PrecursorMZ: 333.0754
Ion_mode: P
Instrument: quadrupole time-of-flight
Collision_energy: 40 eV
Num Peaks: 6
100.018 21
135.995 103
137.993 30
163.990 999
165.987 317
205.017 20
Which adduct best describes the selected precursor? [M+H]+
What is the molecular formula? C15H13ClN4O3
Does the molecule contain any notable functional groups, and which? amide, nitrile, benzene ring, morpholine, aryl chloride
Identify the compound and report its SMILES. n1c(C2CN(C(=O)c3cc(C#N)ccc3Cl)CCO2)noc1C
Name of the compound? 4-chloro-3-[2-(5-methyl-1,2,4-oxadiazol-3-yl)morpholine-4-carbonyl]benzonitrile
